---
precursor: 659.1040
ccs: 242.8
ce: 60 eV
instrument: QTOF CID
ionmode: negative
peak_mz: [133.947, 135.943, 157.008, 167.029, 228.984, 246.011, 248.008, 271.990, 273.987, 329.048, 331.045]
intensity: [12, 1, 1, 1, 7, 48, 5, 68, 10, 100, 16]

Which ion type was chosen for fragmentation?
[2M-H]-
Determine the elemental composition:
C12H15ClN4O3S
Precursor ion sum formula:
C24H29Cl2N8O6S2-
Major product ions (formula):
271.990 C9H7ClN3O3S-; 246.011 C8H9ClN3O2S-; 133.947 C3HClNOS-
How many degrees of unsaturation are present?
7
Please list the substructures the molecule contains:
amide, urea, pyrrolidine, aryl chloride
What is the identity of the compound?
1-[1-(4-chloro-3-hydroxy-1,2-thiazole-5-carbonyl)pyrrolidin-3-yl]-3-cyclopropylurea
Please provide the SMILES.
O=C(NC1CC1)NC1CCN(C(=O)c2snc(O)c2Cl)C1
